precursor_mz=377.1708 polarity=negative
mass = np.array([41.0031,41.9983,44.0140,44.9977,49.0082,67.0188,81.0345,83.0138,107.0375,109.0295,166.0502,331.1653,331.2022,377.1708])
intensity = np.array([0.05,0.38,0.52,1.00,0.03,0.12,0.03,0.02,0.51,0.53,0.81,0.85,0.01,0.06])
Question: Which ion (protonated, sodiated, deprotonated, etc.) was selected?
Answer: [M+HCOO]-
Question: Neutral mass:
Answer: 332.1736
Question: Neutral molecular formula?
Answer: C18H24N2O4
Question: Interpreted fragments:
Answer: 331.1653 C18H23N2O4-, 166.0502 C8H8NO3-, 109.0295 C6H5O2-
Question: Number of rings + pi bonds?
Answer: 8
Question: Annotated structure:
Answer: c1(NC(=O)NCCC(O)c2ccoc2)ccc(OCCCC)cc1
Question: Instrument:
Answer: Orbitrap ID-X, MSn scans merged into one pseudo-MS2
Question: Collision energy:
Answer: stepped or merged NCE 15/20/40/60
